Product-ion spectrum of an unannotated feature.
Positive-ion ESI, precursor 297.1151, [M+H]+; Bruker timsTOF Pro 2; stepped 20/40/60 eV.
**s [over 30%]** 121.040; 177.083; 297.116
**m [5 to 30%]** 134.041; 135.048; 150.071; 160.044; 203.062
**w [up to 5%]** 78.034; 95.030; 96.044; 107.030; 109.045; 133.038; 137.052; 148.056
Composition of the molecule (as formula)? C16H13FN4O
Compound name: 1-(4-fluorophenyl)-5-methyl-N-(pyridin-3-yl)-1H-pyrazole-3-carboxamide
Connectivity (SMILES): Cc1cc(C(=O)Nc2cccnc2)nn1-c1ccc(F)cc1
